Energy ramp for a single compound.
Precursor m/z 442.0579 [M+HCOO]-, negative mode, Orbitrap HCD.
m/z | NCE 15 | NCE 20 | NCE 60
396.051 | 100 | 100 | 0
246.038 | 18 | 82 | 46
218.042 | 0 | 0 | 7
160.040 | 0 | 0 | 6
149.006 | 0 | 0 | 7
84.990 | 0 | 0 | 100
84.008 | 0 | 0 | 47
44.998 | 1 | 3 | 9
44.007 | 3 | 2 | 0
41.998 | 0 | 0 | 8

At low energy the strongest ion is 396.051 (C18H13F3NO4S-), but at high energy 84.990 (CF3O-) outgrows it.
1. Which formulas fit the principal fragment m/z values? 396.051 C18H13F3NO4S-, 246.038 C16H8NS-, 84.990 CF3O-, 84.008 C3H2NO2-
2. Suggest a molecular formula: C18H14F3NO4S
3. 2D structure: O=C(NCC(O)c1ccc(-c2cccs2)o1)c1ccc(OC(F)(F)F)cc1
